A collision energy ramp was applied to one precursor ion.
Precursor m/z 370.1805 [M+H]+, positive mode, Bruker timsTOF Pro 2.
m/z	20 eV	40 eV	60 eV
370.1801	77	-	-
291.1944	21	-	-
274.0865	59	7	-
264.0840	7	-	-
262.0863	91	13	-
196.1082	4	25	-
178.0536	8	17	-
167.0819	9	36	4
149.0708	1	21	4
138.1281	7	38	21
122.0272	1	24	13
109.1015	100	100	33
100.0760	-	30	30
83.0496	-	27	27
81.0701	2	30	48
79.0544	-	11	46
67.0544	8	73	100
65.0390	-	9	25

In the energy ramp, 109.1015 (C8H13+) starts as the base peak and 67.0544 (C5H7+) ends as it.
Question: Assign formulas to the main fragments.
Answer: 291.1944 C16H25N3O2+, 274.0865 C10H16N3O4S+, 196.1082 C9H14N3O2+, 178.0536 C6H12NO3S+, 167.0819 C8H11N2O2+, 149.0708 C8H9N2O+, 138.1281 C9H16N+, 122.0272 C3H8NO2S+
Question: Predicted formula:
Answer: C17H27N3O4S
Question: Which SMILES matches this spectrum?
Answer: Cc1noc(C2CCC(CN(CC3CCC4CC4C3)S(C)(=O)=O)O2)n1
